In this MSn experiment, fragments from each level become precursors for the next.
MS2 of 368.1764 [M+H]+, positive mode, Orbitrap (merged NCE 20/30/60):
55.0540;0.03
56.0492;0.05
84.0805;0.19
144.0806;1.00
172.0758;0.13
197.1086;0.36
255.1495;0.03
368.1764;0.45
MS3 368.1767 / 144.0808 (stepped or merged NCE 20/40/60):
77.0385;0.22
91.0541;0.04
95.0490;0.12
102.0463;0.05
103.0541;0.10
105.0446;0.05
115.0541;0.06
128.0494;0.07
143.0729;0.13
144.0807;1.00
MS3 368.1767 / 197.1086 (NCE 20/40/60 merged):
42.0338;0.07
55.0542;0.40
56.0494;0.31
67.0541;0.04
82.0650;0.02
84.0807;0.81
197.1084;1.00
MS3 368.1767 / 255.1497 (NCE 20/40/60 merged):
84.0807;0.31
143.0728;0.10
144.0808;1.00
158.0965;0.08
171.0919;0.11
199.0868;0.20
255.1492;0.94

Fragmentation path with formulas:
C21H23FN3O2+, minus C11H13FN2O2 gives C10H10N+
C21H23FN3O2+, minus C11H9NO gives C10H14FN2O+
C21H23FN3O2+, minus C5H4FNO gives C16H19N2O+
formula	C21H22FN3O2
smiles	C1C(COc2ccc(F)cn2)CCN1C(=O)Cc1cn(C)c2ccccc12
